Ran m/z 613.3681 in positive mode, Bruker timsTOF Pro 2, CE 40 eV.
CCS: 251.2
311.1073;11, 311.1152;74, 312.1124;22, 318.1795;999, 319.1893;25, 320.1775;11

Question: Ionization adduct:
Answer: [2M+Na]+
Question: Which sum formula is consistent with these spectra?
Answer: C15H25N3O3
